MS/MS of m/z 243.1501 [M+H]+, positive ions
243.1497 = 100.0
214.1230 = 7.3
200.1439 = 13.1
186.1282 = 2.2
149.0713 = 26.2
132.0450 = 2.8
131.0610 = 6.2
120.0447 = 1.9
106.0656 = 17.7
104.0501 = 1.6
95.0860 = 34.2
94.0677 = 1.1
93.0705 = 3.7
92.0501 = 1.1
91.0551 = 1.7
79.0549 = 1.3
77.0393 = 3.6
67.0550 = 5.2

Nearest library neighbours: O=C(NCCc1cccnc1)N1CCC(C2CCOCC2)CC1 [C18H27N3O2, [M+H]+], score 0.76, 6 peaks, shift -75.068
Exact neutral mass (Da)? 242.1419
Possible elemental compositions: C7H20ClFN6 (+2.6 ppm), C13H23O2P (-3.1 ppm), C15H18N2O (+3.8 ppm), C9H20F2N2O3 (-5.7 ppm); 7 CHNOPSFCl formulas within 10 ppm
Elemental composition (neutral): C15H18N2O
Marker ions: 77.0393 = phenyl
Which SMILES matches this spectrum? O=C1NCc2ccc(NC3CC4CCC3C4)cc21
Instrument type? Bruker timsTOF Pro 2
CE: 20/40/60 eV combined
